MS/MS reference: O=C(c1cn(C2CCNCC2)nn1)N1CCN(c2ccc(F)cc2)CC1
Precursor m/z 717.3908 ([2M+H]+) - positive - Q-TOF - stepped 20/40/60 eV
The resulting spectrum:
# m/z,I(rel),Annotation
359.199,1.00,C18H24FN6O+
276.125,0.05,C13H15FN5O+
84.082,0.15,C5H10N+
82.065,0.02,C5H8N+
70.029,0.03,C3H4NO+
Collision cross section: 283.0
